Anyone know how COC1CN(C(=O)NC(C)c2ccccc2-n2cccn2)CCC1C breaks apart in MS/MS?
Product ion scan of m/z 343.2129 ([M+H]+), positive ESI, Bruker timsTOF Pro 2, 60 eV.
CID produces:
30-100% at m/z 171.093, 156.069, 144.081, 130.064, 103.055.
5-30% at m/z 155.062, 154.066, 143.073, 131.073, 129.058, 127.055, 117.071, 115.055, 98.097, 93.045.
